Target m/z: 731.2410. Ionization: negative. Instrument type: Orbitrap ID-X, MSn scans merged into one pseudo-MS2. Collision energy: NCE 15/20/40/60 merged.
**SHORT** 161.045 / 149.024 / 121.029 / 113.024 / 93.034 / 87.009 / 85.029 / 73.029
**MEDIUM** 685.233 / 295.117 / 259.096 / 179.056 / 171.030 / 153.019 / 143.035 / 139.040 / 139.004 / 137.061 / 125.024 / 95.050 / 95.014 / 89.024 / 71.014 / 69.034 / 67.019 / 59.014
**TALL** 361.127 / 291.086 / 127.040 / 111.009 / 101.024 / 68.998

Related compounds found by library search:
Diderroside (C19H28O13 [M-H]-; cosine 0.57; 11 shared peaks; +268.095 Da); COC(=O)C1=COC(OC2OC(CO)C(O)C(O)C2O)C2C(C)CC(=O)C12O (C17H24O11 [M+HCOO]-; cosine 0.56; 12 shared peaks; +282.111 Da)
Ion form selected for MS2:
[M+HCOO]-
Exact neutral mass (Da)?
686.2422
Molecular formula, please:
C31H42O17
List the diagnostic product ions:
59.014 = acetate or sugar cross-ring ion
Which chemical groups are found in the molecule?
ester; phenol; alcohol; methoxy; glycoside; benzene ring
Proposed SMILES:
CC=C1C(OC2OC(COC3OC(CO)C(O)C(O)C3O)C(O)C(O)C2O)OC=C(C(=O)OC)C1CC(=O)OCCc1ccc(O)cc1
What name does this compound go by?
Excelside b
Primary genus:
Fraxinus
